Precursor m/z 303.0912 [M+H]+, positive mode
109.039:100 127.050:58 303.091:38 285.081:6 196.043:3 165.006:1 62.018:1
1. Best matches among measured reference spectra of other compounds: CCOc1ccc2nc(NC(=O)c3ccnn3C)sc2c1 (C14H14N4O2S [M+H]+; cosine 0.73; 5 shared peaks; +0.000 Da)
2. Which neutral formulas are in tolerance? C14H14N4O2S (+0.6 ppm), C9H15ClN8S (+3.4 ppm), C11H21ClFO4P (-3.6 ppm); 26 CHNOPSFCl formulas within 5 ppm
3. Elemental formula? C14H14N4O2S
4. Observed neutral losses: H2O (water) to 285.081
5. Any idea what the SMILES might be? COc1ccc(C)c2sc(NC(=O)c3ccn(C)n3)nc12
6. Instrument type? Orbitrap ID-X
7. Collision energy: 30% (normalized)
